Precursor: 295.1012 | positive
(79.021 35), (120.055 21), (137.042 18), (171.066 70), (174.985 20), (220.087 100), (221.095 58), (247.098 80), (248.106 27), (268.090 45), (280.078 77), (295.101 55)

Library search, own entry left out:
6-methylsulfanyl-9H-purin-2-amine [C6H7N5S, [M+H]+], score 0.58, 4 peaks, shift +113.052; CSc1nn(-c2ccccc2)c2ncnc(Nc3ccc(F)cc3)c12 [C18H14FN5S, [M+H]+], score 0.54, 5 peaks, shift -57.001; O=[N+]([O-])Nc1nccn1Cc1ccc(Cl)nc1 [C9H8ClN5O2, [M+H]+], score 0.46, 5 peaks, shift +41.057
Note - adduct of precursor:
[M+H-H2O]+
Monoisotopic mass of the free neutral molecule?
312.1045
Formula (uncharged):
C16H16N4OS
Key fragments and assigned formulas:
280.078 C15H12N4S+, 248.106 C15H12N4+, 247.098 C15H11N4+, 171.066 C9H7N4+, 137.042 C8H9S+
In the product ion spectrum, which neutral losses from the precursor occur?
CH3 (a methyl radical) to 280.078, CH4S (methanethiol) to 247.098
Elucidated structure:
CSc1ccc(C(O)CNc2ncnc3ncccc23)cc1
Which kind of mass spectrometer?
Orbitrap ID-X
Collision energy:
45% (normalized)
